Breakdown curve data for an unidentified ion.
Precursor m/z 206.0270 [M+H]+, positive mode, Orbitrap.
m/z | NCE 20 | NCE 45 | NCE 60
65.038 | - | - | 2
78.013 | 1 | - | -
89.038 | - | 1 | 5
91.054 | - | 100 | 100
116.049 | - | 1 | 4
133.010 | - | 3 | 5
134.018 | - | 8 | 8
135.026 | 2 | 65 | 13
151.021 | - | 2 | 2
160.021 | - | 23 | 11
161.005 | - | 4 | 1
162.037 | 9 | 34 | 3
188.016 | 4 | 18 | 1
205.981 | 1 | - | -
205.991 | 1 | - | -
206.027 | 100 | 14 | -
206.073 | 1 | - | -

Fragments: 188.016 C10H6NOS+; 162.037 C9H8NS+; 160.021 C9H6NS+
Formula: C10H7NO2S
Smiles: O=C(O)c1cccc(-c2cscn2)c1
Name: 3-(1,3-thiazol-4-yl)benzoic acid
